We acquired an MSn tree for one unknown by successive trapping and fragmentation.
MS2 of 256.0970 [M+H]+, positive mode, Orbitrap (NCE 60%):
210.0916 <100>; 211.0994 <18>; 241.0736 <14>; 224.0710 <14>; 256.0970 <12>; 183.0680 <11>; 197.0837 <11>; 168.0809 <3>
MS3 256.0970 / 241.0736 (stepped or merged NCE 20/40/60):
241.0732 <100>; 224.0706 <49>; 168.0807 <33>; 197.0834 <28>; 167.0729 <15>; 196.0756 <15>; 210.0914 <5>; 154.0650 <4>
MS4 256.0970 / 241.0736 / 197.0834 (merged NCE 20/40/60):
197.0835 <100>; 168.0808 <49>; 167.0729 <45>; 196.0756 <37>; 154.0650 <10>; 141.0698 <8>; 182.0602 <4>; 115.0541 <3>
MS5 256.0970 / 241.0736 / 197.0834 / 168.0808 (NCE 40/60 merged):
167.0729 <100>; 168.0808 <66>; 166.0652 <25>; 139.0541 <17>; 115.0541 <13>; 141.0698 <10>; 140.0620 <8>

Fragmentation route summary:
C15H14NO3+, minus CH3 gives C14H11NO3+, minus CO2 gives C13H11NO+, minus CHO gives C12H10N+
{"formula": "C15H13NO3", "smiles": "c1(C(C)C(=O)O)ccc2c(c1)Cc1cccnc1O2", "name": "pranoprofen"}
